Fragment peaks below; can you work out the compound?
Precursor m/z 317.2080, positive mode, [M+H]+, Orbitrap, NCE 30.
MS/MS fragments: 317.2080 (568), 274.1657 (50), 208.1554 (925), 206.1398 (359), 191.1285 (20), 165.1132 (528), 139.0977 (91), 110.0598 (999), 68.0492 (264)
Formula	C16H24N6O
Smiles	Cc1noc(C)c1CN1CCN(c2nccc(N(C)C)n2)CC1
